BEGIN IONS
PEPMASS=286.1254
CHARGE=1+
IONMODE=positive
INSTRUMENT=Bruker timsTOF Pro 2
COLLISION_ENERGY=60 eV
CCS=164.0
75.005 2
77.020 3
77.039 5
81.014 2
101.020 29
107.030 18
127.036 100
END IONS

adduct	[M+H]+
neutral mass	285.1176
precursor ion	C14H18F2NO3+
fragments	127.036 C7H5F2+; 107.030 C7H4F+; 77.039 C6H5+
diagnostic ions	77.039 = phenyl
formula	C14H17F2NO3
rdbe	6
groups	ester; methoxy; tertiary amine; benzene ring; morpholine; aryl fluoride
smiles	COC(=O)C1CN(Cc2cccc(F)c2F)CC(C)O1
